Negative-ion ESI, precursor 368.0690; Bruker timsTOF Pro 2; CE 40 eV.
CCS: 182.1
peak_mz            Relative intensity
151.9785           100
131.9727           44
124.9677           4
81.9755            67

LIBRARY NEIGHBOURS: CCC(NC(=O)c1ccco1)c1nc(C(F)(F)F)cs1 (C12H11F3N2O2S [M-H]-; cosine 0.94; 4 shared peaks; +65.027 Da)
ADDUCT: [M-H]-
FORMULA: C16H14F3N3O2S
PRECURSOR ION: C16H13F3N3O2S-
FRAGMENTS: 151.9785 C4HF3NS-; 131.9727 C4F2NS-; 81.9755 C3NS-
SMILES: O=C(NCc1nc(C(F)(F)F)cs1)c1ccccc1N1CCCC1=O
